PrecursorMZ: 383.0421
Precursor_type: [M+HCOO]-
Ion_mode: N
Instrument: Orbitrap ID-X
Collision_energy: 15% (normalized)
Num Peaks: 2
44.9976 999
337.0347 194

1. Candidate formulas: C10H16FN4O2PS2 (+0.8 ppm), C16H10ClF3N2O (+1.5 ppm), C13H7N8O2P (+2.8 ppm), C13H12Cl2N6O (-3.2 ppm); 62 CHNOPSFCl formulas within 5 ppm
2. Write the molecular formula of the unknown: C16H10ClF3N2O
3. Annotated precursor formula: C17H11ClF3N2O3-
4. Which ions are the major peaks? 337.0347 C16H9ClF3N2O-
5. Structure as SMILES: c1(Cl)ccc(Cc2nc(C(=O)C(F)(F)F)c3ccccn23)cc1
6. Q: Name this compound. 1-[3-(4-chlorobenzyl)imidazo[1,5-a]pyridin-1-yl]-2,2,2-trifluoroethanone
